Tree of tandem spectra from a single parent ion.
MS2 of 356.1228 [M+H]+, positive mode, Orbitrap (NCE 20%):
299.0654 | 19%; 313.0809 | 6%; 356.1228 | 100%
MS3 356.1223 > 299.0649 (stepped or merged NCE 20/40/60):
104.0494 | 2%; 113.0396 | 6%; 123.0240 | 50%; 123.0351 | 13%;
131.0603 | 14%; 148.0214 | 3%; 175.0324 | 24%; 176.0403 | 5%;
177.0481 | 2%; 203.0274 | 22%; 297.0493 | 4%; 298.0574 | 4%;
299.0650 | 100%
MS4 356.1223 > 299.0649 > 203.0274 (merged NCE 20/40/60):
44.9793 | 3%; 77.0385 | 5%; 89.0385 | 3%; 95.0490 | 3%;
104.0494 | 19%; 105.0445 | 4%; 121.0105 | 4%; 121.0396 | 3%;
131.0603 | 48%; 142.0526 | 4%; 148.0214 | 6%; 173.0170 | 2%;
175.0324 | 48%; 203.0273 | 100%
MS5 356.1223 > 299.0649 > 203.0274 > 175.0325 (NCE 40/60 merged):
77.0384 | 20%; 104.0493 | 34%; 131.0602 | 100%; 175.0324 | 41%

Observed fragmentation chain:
C19H19FN3OS+ -(C3H7N)-> C16H12FN2OS+ -(C6H5F)-> C10H7N2OS+ -(CO)-> C9H7N2S+
Question: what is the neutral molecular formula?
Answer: C19H18FN3OS
Question: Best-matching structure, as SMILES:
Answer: CCN1CCc2nc3sc(C(=O)c4ccc(F)cc4)c(N)c3cc2C1
